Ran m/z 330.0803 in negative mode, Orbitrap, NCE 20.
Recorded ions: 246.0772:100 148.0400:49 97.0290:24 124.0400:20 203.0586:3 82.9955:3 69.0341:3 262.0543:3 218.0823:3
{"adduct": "[M-H]-", "formula": "C17H17NO4S", "smiles": "Cc1cc(C(=O)NCC(O)(c2ccoc2)c2cccs2)c(C)o1"}
